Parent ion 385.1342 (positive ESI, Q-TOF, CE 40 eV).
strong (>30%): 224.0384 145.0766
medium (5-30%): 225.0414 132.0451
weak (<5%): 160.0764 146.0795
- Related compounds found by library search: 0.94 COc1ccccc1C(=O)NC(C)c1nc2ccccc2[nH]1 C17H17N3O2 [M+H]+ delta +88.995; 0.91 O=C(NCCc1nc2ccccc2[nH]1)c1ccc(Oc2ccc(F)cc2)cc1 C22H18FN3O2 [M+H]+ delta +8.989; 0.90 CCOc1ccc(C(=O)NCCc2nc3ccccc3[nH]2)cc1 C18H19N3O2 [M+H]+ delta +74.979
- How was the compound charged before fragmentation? [M+H]+
- Monoisotopic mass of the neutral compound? 384.1256
- MolecularFormula: C19H20N4O3S
- What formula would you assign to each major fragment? 224.0384 C10H10NO3S+, 145.0766 C9H9N2+, 132.0451 C8H6NO+
- Output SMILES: O=C(NCCc1nc2ccccc2[nH]1)c1ccc(N2CCCS2(=O)=O)cc1
